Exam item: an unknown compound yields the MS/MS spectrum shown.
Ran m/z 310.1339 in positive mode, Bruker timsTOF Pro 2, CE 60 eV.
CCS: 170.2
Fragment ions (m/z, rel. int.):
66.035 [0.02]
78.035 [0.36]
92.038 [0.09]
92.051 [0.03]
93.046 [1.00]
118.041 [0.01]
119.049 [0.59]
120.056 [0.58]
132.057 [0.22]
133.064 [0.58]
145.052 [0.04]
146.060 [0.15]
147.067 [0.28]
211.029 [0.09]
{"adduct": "[M+H]+", "formula": "C13H19N5O2S", "smiles": "CC(C1CC1)N(C)S(=O)(=O)NCc1nnc2ccccn12"}
